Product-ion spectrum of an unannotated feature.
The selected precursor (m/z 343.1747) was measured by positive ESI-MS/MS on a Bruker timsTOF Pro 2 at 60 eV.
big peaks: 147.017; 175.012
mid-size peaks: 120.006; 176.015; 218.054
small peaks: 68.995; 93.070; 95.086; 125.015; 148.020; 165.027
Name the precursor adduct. [M+H]+
Candidate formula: C16H21F3N4O
Which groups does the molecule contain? amide; tertiary amine; piperazine; pyrimidine; trifluoromethyl
Give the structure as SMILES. C1CCC2(CC1)CN(C)CCN2C(=O)c1cnc(C(F)(F)F)nc1
